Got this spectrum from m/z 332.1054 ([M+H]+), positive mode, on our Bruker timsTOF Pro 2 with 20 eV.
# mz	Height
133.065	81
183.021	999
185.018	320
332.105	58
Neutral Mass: 331.0975
Candidate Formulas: C18H18ClNO3 (+1.8 ppm), C11H12F3N7O2 (-7.0 ppm), C11H23ClFN3OS2 (+7.9 ppm); 69 CHNOPSFCl formulas within 10 ppm
Formula: C18H18ClNO3
Rdbe: 10
Smiles: c1(Cl)cc(CNC2c3ccccc3CC2O)cc2c1OCCO2
